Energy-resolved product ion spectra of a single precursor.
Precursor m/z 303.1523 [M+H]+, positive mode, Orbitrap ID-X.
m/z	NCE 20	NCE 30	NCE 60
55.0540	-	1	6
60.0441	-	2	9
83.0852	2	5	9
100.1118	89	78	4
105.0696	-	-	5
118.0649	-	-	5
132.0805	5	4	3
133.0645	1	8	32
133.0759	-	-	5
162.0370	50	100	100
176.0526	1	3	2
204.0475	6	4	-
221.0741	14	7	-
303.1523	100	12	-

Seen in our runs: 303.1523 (C17H23N2OS+) tops the low-energy scan, 162.0370 (C9H8NS+) tops the high-energy scan.
Assigned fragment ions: 221.0741 C11H13N2OS+, 162.0370 C9H8NS+, 100.1118 C6H14N+. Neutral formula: C17H22N2OS. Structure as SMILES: Cn1cc(SCC(=O)NC2CCCCC2)c2ccccc21.
